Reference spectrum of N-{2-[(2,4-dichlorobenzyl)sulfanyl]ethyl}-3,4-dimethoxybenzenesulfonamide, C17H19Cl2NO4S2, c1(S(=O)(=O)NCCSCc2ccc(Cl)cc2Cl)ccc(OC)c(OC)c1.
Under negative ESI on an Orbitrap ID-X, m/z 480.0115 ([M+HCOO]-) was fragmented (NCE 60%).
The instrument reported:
122.0242:8 137.0476:8 144.9612:7 189.9413:3 190.9489:100 201.0095:12 216.0332:8
